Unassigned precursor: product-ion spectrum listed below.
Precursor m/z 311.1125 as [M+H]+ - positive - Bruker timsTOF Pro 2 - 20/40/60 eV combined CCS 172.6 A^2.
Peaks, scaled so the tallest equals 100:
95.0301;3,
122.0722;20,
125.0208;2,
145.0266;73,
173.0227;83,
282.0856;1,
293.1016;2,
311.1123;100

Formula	C14H13F3N4O
Smiles	n1(C2CC2)cnnc1CNC(=O)c1ccc(C(F)(F)F)cc1
